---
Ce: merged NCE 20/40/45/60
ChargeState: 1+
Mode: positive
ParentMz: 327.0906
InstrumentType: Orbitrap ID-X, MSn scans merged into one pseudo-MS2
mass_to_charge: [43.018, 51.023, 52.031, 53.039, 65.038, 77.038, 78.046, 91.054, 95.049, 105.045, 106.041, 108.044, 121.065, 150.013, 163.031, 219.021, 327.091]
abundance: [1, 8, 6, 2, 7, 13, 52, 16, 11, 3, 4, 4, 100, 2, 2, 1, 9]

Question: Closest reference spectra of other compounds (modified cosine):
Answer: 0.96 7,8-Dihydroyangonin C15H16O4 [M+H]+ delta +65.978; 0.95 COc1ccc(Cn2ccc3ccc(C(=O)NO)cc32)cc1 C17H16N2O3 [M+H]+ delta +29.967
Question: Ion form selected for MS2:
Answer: [M+H]+
Question: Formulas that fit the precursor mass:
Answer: C16H14N4O2S (-1.3 ppm), C11H20ClF4O2P (+2.4 ppm), C18H15ClN2O2 (+3.4 ppm), C7H14F4N4O6 (-5.0 ppm); 40 CHNOPSFCl formulas within 5 ppm
Question: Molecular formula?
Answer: C16H14N4O2S
Question: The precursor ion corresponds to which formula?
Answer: C16H15N4O2S+
Question: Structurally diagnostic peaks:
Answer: 121.065 = methoxybenzyl, 91.054 = benzyl/tropylium, 77.038 = phenyl
Question: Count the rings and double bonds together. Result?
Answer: 12
Question: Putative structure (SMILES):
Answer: c1cc(OC)ccc1Cc1nn2c(-c3ccoc3C)nnc2s1
